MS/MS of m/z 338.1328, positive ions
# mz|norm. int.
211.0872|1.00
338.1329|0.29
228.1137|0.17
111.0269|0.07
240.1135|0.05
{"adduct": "[M+H]+", "formula": "C19H19N3OS", "fragments": "240.1135 C14H14N3O+; 228.1137 C13H14N3O+; 211.0872 C13H11N2O+; 111.0269 C6H7S+", "smiles": "O=C(NCCc1cccs1)c1cc(C2CC2)nn1-c1ccccc1", "instrument": "Bruker timsTOF Pro 2", "collision_energy": "20 eV", "ccs": "184.2"}
